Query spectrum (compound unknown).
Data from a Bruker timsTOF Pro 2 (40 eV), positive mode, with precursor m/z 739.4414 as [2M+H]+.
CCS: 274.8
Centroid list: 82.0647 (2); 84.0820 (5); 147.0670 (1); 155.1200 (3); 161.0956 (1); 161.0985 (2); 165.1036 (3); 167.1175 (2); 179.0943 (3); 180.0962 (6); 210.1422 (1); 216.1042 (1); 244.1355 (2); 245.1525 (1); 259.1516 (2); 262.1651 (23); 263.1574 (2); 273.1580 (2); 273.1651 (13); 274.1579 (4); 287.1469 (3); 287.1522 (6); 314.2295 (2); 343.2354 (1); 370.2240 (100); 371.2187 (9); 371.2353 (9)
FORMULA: C20H27N5O2
SMILES: COc1ccccc1C1CCCN1C(=O)c1nnn(C2CCNCC2)c1C
